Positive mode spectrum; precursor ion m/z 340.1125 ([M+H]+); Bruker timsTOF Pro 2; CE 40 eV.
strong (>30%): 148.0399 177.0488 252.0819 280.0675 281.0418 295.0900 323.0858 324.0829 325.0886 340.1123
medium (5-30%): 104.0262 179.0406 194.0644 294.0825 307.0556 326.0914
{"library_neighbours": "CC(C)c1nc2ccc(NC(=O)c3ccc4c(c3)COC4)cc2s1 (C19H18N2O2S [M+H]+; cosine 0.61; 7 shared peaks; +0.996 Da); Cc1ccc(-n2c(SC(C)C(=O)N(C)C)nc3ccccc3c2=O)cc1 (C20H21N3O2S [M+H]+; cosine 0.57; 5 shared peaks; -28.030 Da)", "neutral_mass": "339.1041", "candidate_formulas": "C10H19ClFN7OS (+2.3 ppm), C11H21ClF3NO5 (-2.4 ppm), C18H17N3O2S (+3.2 ppm), C12H22NO8P (-9.1 ppm), C13H22ClNO7 (-9.6 ppm); 73 CHNOPSFCl formulas within 10 ppm", "formula": "C18H17N3O2S", "smiles": "CC(C)c1nc2ccc(NC(=O)c3ccc(C(N)=O)cc3)cc2s1"}
